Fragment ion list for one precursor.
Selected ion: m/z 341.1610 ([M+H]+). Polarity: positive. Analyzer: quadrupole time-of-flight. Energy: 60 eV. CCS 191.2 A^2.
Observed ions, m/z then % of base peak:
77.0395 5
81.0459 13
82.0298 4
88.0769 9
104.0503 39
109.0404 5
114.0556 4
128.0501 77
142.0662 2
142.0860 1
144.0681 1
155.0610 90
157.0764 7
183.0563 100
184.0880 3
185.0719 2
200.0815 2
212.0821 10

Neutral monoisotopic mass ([M+H]+): 341.1610 - 1.0073 = 340.1537 Da
Candidates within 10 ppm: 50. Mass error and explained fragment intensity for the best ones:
C18H20N4O3 +0.5 ppm, 99%
C11H20N10OS -1.5 ppm, 70%
C12H21N8O2P +3.6 ppm, 73%
C11H17FN10O2 +5.1 ppm, 73%
C16H19F3N4O +7.7 ppm, 70%
Formula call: C18H20N4O3 | +0.5 ppm | RDBE 11
Going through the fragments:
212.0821 C12H10N3O+, loss of C6H11NO2
183.0563 C11H7N2O+, loss of C7H14N2O2
157.0764 C10H9N2+, loss of C8H12N2O3
155.0610 C10H7N2+, loss of C8H14N2O3
88.0769 C4H10NO+, loss of C14H11N3O2
81.0459 C4H5N2+, loss of C14H16N2O3
77.0395 C6H5+, loss of C12H16N4O3; phenyl
Matched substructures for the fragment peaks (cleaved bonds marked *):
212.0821 *CNC(=O)c1cnc(-c2ccccc2)nc1
183.0563 *C(=O)c1cnc(-c2ccccc2)nc1
157.0764 *c1cnc(-c2ccccc2)nc1
155.0610 *c1cnc(-c2ccccc2)nc1
Everything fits O=C(NCCC(=O)N1CCOCC1)c1cnc(-c2ccccc2)nc1, a C18H20N4O3 molecule.
